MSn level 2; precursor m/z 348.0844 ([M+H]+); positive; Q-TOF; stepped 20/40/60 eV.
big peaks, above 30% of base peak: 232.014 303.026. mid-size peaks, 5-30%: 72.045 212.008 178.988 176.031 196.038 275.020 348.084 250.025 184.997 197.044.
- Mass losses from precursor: C2H7N (dimethylamine or ethylamine) to 303.026
- From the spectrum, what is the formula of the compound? C13H13ClF3N5O
- Double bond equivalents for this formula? 8
- Contained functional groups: urea, benzene ring, trifluoromethyl, aryl chloride
- Structure, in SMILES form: FC(F)(F)c1ccc(Cl)c(-n2cc(CNC(=O)N(C)C)nn2)c1
